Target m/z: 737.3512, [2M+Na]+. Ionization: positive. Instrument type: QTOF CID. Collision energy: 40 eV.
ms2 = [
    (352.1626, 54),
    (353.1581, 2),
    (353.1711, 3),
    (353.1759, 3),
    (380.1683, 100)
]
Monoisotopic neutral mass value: 357.1801. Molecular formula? C18H23N5O3. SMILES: CCOC(=O)C1CCCN(C(=O)C(Cc2ccccc2)n2cnnn2)C1.
